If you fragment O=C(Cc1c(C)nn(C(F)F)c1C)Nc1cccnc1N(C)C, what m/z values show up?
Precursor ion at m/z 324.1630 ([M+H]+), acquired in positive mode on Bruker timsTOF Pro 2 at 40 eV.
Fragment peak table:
#MZ	relative abundance [%]
95.061	3
98.041	7
109.076	41
123.080	15
134.072	2
136.087	10
138.103	32
141.083	10
159.073	100
164.082	2
167.062	5
